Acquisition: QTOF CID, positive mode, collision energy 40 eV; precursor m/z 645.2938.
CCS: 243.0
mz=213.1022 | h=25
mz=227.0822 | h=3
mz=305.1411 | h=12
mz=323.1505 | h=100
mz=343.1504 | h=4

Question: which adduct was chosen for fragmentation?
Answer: [2M+H]+
Question: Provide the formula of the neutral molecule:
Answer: C18H18N4O2
Question: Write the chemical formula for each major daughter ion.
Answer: 323.1505 C18H19N4O2+, 305.1411 C18H17N4O+, 227.0822 C13H11N2O2+, 213.1022 C13H13N2O+
Question: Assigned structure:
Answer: Cc1cc(C)n(Cc2cccc(C(=O)Nc3cnccc3O)c2)n1
